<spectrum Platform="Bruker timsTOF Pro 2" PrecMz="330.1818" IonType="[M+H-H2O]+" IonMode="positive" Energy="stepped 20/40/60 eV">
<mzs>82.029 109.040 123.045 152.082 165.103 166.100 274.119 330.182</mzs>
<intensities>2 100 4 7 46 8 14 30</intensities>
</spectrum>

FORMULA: C18H25N3O4
SMILES: CCOC(=O)N1CCN(C(=O)CNC(=O)c2cc(C)cc(C)c2)CC1
